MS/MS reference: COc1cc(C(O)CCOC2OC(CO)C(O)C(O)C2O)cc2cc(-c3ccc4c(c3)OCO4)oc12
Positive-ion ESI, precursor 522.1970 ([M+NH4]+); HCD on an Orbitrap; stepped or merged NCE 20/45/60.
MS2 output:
dominant (over 30%): 309.112 / 281.118 | intermediate (5 to 30%): 281.082 / 251.107 / 279.102 / 223.112 / 307.097 / 149.024
